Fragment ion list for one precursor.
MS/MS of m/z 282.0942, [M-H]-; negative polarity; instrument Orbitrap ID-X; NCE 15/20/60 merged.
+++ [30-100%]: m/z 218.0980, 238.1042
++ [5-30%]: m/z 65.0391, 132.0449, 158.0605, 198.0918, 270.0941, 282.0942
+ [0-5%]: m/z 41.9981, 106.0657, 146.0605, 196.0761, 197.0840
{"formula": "C14H15F2NO3", "smiles": "OC(=O)Cc1cccc(NC(=O)C2(C(C)(F)F)CC2)c1"}
